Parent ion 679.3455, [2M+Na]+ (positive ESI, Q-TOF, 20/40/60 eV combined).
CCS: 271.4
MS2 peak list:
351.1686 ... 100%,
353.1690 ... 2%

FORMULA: C19H24N2O3
FRAGMENTS: 351.1686 C19H24N2NaO3+
RDBE: 9
